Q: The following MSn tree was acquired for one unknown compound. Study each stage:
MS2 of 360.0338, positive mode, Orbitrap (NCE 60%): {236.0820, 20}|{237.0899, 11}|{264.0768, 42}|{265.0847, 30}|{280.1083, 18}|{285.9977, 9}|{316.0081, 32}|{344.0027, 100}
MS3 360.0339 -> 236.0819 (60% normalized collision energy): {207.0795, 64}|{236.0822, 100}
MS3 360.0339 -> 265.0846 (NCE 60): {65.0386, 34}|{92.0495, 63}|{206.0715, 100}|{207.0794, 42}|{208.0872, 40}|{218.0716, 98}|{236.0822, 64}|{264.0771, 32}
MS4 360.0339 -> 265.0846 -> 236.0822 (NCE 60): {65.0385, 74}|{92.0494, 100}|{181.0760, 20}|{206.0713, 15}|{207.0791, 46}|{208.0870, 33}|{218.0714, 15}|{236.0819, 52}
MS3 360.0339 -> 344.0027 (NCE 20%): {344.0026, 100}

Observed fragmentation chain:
C16H15BrN3O2+ -(C2H5BrO)-> C14H10N3O+
C16H15BrN3O2+ -(CH4Br)-> C15H11N3O2+ -(CHO)-> C14H10N3O+
C16H15BrN3O2+ -(CH4)-> C15H11BrN3O2+
Adduct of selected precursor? [M+H]+. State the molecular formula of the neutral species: C16H14BrN3O2. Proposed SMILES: c1(Nc2ncnc3cc(OC)c(OC)cc23)cccc(Br)c1.
